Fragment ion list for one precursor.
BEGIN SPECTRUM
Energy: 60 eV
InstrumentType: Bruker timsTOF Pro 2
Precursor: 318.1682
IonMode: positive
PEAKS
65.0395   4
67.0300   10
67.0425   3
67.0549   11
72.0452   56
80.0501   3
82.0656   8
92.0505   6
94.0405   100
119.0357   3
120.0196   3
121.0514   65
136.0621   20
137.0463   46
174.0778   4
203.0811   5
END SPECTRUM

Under [M+H]+, neutral M equals 318.1682 - 1.0073 = 317.1609 Da.
Mass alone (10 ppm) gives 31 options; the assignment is C14H19N7O2, error +2.8 ppm, RDBE 9.
Annotated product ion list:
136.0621 C5H6N5+, loss of C9H14N2O2
121.0514 C5H5N4+, loss of C9H15N3O2
94.0405 C4H4N3+, loss of C10H16N4O2
72.0452 C3H6NO+, loss of C11H14N6O
67.0549 C5H7+, loss of C9H13N7O2
Putative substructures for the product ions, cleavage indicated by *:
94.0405 *c1nccc(N)n1
72.0452 *C(=O)N(C)C
Verdict: CN(C)C(=O)N1CCC(c2nc(-c3nccc(N)n3)no2)CC1 (formula C14H19N7O2).
